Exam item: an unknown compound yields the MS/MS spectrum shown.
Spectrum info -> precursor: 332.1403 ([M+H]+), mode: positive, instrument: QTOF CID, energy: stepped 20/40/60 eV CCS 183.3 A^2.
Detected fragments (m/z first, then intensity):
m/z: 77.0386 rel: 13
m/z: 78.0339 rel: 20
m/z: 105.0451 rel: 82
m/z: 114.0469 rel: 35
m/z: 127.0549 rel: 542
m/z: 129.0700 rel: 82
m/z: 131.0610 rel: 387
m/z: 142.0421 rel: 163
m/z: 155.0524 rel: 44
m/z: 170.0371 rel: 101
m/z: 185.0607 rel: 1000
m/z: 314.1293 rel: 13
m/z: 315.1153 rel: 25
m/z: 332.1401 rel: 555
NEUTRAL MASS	331.1321
PRECURSOR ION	C20H18N3O2+
FRAGMENTS	185.0607 C12H9O2+, 131.0610 C8H7N2+, 129.0700 C10H9+, 127.0549 C10H7+, 114.0469 C9H6+
FORMULA	C20H17N3O2
RDBE	14
GROUPS	amide; methoxy; benzene ring; pyridine; imidazole
NAME	N-({imidazo[1,2-a]pyridin-2-yl}methyl)-3-methoxynaphthalene-2-carboxamide
SMILES	COc1cc2ccccc2cc1C(=O)NCc1cn2ccccc2n1
